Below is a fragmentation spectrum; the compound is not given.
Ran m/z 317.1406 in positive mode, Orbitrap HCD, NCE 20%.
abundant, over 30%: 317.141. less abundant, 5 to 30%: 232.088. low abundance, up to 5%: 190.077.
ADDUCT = [M+H]+
FORMULA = C16H17FN4O2
SMILES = O=C(NC1CC1)C1CN(c2ncnc3ccc(F)cc23)CCO1
NAME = N-cyclopropyl-4-(6-fluoroquinazolin-4-yl)morpholine-2-carboxamide
